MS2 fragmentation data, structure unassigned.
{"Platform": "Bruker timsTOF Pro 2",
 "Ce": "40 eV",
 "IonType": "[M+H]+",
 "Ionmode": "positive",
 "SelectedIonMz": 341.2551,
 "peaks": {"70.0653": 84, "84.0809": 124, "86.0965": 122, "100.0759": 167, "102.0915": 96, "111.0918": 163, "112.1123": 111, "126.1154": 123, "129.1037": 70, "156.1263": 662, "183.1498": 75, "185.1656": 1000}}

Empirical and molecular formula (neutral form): C17H32N4O3
Report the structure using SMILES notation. C1C(CC)N(CC(C)O)CCN1CC(=O)NC1CCCCNC1=O
What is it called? 2-[3-ethyl-4-(2-hydroxypropyl)piperazin-1-yl]-N-(2-oxoazepan-3-yl)acetamide
